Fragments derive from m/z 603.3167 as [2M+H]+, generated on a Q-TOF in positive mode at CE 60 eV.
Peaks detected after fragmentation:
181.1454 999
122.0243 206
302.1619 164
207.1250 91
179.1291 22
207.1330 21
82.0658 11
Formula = C15H19N5O2
Smiles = CCn1cnnc1C1CCN(C(=O)c2ccc(O)nc2)CC1
